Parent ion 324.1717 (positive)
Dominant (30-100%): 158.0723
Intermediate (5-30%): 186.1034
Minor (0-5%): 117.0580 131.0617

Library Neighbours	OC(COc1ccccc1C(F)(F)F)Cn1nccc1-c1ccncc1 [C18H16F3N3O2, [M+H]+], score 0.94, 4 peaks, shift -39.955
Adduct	[M+H]+
Neutral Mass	323.1634
Formula	C19H21N3O2
Precursor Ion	C19H22N3O2+
Groups	alcohol; benzene ring; pyridine; pyrazole
Smiles	Cc1ccc(C)c(OCC(O)Cn2nccc2-c2ccncc2)c1
Instrument	Bruker timsTOF Pro 2
Collision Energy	60 eV
